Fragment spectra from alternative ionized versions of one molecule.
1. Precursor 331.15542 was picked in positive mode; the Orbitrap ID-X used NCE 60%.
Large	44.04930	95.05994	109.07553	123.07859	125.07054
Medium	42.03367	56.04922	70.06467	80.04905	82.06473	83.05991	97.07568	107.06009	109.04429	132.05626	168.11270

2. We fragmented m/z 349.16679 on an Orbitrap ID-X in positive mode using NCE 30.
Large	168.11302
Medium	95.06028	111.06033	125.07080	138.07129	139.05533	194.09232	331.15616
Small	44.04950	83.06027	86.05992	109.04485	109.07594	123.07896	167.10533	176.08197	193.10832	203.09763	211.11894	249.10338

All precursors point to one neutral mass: 348.1587 from 331.15542 as [M+H-H2O]+, 348.1595 from 349.16679 as [M+H]+.
Elemental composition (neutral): C17H21FN4O3
What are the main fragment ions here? from the [M+H-H2O]+ precursor, 125.07054 C6H9N2O+; 123.07859 C6H9N3+; 109.07553 C6H9N2+; 95.05994 C5H7N2+; 44.04930 C2H6N+
Structure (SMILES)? Cn1cc(C2CN(C(=O)NCc3ccc(CO)c(F)c3)CCO2)cn1
